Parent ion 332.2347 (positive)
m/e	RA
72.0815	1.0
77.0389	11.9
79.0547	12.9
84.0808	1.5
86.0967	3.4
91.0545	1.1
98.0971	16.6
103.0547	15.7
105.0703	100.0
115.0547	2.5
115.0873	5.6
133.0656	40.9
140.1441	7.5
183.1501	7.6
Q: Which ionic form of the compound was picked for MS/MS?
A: [M+H]+
Q: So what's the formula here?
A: C19H29N3O2
Q: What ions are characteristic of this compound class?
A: 77.0389 = phenyl
Q: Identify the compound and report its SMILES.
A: c1ccc2c(c1)C(NC(=O)NCC(C)CN1CCCCC1)CCO2
Q: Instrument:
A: Bruker timsTOF Pro 2
Q: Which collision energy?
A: 60 eV
